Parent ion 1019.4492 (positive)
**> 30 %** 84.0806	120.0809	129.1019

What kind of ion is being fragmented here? [M+H]+
What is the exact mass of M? 1018.4405
Neutral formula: C49H66N10O10S2
Which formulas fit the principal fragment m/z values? 120.0809 C8H10N+
What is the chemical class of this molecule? Organic acids and derivatives > Carboxylic acids and derivatives > Amino acids, peptides, and analogues
Suggested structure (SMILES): c1ccc2c(CC3NC(=O)C(Cc4ccccc4)NC(=O)C(NC(=O)C(N)Cc4ccccc4)CSSCC(C(=O)NC(CO)C(C)O)NC(=O)C(C(C)O)NC(=O)C(CCCCN)NC3=O)c[nH]c2c1
State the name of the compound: Octreotide
Instrument: Orbitrap ID-X
Energy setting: NCE 20/30/60 merged
